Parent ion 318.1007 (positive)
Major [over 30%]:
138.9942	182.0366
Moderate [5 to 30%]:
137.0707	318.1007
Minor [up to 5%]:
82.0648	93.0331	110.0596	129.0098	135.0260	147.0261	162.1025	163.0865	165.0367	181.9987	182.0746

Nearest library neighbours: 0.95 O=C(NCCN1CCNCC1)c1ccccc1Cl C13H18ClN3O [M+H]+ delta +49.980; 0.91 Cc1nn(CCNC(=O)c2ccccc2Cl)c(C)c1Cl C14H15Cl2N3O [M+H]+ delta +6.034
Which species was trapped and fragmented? [M+H]+
From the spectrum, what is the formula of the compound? C16H16ClN3O2
Top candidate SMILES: Clc1ccc(C(=O)NCCn2cnc(C3CC3)cc2=O)cc1
Instrument: Orbitrap ID-X
CE: stepped or merged NCE 20/30/60
